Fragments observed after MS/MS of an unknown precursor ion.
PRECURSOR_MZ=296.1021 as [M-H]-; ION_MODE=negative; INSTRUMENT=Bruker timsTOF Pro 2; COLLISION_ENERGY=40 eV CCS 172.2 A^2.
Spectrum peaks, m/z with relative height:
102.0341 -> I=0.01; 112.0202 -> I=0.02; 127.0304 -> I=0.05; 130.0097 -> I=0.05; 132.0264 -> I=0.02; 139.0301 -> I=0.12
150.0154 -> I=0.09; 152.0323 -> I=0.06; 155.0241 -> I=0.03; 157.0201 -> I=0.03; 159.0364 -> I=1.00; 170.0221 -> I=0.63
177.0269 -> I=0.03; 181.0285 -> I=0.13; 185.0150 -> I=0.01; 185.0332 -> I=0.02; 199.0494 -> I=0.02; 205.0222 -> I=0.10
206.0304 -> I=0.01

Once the [M-H]- adduct is accounted for, M = 296.1021 + 1.0073 = 297.1094 Da.
Of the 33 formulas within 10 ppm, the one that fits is C14H14F3N3O (+1.6 ppm, RDBE 8).
Sub-formulas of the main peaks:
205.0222 C10H3F2N2O-, loss of C4H10FN
177.0269 C9H3F2N2-, loss of C5H10FNO
170.0221 C8H3F3N-, loss of C6H10N2O
159.0364 C9H4FN2-, loss of C5H9F2NO
150.0154 C8H2F2N-, loss of C6H11FN2O
139.0301 C9H3N2-, loss of C5H10F3NO
130.0097 C8HFN-, loss of C6H12F2N2O
127.0304 C8H3N2-, loss of C6H10F3NO
Here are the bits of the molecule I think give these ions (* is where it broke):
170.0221 *c1ccc(C(F)(F)F)c(C#N)c1
127.0304 *CNc1ccc(*)c(C#N)c1
Result: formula C14H14F3N3O, SMILES N#Cc1cc(NCC(=O)NCC2CC2)ccc1C(F)(F)F
